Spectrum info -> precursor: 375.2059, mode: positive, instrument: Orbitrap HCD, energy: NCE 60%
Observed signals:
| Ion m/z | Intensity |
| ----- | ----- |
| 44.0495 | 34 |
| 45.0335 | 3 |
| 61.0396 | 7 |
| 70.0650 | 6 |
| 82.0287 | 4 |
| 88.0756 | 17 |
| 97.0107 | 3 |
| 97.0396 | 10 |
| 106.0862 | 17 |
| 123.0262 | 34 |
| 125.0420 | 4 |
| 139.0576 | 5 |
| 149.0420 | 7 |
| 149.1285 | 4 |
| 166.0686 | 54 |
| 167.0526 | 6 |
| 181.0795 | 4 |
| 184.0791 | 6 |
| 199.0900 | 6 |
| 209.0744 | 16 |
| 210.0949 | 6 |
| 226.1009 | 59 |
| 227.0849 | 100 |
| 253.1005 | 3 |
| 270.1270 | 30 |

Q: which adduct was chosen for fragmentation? [M+H]+
Write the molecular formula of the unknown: C16H30N4O4S
Annotated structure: NCCOCCOCCNC(=O)CCCCC1SCC2NC(=O)NC21
